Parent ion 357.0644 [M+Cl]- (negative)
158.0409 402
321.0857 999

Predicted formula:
C16H16F2N2OS
Can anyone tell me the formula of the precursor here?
C16H16ClF2N2OS-
Structural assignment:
c1(NC(=S)NCCc2ccccc2)ccccc1OC(F)F
Instrument:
Orbitrap ID-X
CE:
20% (normalized)
